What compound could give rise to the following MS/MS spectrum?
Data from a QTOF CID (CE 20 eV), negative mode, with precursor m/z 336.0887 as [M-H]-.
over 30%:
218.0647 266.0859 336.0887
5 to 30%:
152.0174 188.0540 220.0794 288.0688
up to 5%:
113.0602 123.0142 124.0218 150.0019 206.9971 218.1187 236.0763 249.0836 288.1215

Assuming [M-H]-, subtracting the adduct gives 336.0887 + 1.0073 = 337.0960 Da for the neutral.
Mass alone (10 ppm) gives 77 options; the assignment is C14H18F3NO3S, error +0.1 ppm, RDBE 5.
Consistent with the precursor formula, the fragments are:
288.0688 C13H13F3NOS-, loss of CH4O2
266.0859 C13H16NO3S-, loss of CHF3
218.1187 C13H16NO2-, loss of CHF3OS
218.0647 C12H12NOS-, loss of C2H5F3O2
206.9971 C7H4F3NOS-, loss of C7H13O2
152.0174 C7H6NOS-, loss of C7H11F3O2
Matched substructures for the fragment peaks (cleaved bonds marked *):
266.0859 *S(=O)c1ccccc1NCC1(CO)CCOCC1
218.1187 *c1ccccc1NCC1(CO)CCOCC1
206.9971 *Nc1ccccc1S(=O)C(F)(F)F
152.0174 *CNc1ccccc1S(*)=O
Result: (4-{[(2-trifluoromethanesulfinylphenyl)amino]methyl}oxan-4-yl)methanol | C14H18F3NO3S | O=S(c1ccccc1NCC1(CO)CCOCC1)C(F)(F)F
